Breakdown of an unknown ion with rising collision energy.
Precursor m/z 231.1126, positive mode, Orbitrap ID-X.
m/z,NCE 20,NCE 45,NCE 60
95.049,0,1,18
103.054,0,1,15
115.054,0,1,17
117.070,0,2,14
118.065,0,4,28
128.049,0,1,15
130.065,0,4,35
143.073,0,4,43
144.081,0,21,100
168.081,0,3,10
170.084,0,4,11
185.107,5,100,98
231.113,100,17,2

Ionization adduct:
[M+H]+
What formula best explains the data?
C13H14N2O2
Q: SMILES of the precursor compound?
Cc1nn(-c2ccccc2)c(C)c1CC(=O)O
